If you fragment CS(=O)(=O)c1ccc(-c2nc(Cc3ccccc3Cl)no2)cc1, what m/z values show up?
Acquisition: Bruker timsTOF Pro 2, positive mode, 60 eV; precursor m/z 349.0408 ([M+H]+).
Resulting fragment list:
strong (>30%): 125.0155 [C7H6Cl+] 89.0387 [C7H5+]
medium (5-30%): 121.0286 93.0337 98.9999 92.0260 65.0391 77.0390 [C6H5+]
weak (<5%): 104.0261 78.0464 [C6H6+] 76.0311 [C6H4+] 120.0205
